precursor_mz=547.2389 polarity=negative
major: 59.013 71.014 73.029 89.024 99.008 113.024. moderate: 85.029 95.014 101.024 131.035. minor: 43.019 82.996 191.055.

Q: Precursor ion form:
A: [M+HCOO]-
Q: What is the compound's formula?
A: C24H38O11
Q: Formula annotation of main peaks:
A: 113.024 C5H5O3-, 99.008 C4H3O3-, 89.024 C3H5O3-, 71.014 C3H3O2-, 59.013 C2H3O2-
Q: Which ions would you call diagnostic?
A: 113.024 = hexuronic-acid or hexose ring fragment; 59.013 = acetate or sugar cross-ring ion
Q: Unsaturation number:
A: 6
Q: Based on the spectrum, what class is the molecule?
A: Fatty acyl glycosides
Q: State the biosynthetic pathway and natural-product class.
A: Terpenoids / Apocarotenoids / Megastigmanes
Q: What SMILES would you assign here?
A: CC1=CC(=O)CC(C)(C)C1C=CC(C)OC1OC(CO)C(O)C(O)C1OC1OCC(O)(CO)C1O
Q: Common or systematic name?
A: Salvionoside B
Q: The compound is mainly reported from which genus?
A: Trifolium
Q: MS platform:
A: Orbitrap ID-X
Q: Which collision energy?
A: NCE 60%
